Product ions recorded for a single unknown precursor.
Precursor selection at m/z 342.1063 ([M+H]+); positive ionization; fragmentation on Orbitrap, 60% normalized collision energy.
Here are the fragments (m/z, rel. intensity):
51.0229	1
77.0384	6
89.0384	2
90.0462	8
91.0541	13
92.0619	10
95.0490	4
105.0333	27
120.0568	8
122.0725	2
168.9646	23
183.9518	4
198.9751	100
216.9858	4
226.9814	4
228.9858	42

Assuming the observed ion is [M+H]+, M is 342.1063 - 1.0073 = 341.0990 Da.
The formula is C16H24BrNO2 (-0.1 ppm, RDBE 5).
Observed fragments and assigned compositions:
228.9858 C9H10BrO2+, loss of C7H15N
198.9751 C8H8BrO+, loss of C8H17NO
168.9646 C7H6Br+, loss of C9H19NO2
120.0568 C8H8O+, loss of C8H17BrNO
105.0333 C7H5O+, loss of C9H20BrNO
92.0619 C7H8+, loss of C9H17BrNO2
91.0541 C7H7+, loss of C9H18BrNO2; benzyl/tropylium
90.0462 C7H6+, loss of C9H19BrNO2
77.0384 C6H5+, loss of C10H20BrNO2; phenyl
Possible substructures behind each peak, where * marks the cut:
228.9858 *Cc1cc(Br)c(OC)cc1OC
Pretty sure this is c1(OC)cc(OC)c(Br)cc1CNC1CCCCCC1 - formula checks out as C16H24BrNO2.
